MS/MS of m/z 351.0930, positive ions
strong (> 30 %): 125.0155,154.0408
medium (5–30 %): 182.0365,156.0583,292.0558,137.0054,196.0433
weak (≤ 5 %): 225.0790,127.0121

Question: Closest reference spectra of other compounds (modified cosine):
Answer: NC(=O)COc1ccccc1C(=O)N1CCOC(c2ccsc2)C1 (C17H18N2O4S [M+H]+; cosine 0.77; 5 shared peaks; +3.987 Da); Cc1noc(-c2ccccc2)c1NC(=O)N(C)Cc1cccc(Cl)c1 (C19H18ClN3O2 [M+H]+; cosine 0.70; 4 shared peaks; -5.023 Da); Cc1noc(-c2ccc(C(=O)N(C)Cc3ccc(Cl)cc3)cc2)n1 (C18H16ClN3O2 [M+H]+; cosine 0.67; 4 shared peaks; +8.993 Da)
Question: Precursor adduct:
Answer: [M+H]+
Question: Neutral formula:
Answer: C17H19ClN2O2S
Question: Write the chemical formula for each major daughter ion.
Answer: 292.0558 C15H15ClNOS+; 182.0365 C9H9ClNO+; 156.0583 C8H11ClN+; 154.0408 C8H9ClN+; 125.0155 C7H6Cl+
Question: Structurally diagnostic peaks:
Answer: 125.0155 = chlorobenzyl
Question: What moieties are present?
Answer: amide, benzene ring, thiophene, aryl chloride
Question: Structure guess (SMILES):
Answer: CC(=O)NC(CC(=O)N(C)Cc1cccc(Cl)c1)c1cccs1
Question: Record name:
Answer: N-[(3-chlorophenyl)methyl]-3-acetamido-N-methyl-3-(thiophen-2-yl)propanamide
Question: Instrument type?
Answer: Bruker timsTOF Pro 2
Question: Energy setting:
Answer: 20 eV
Question: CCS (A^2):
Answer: 183.2
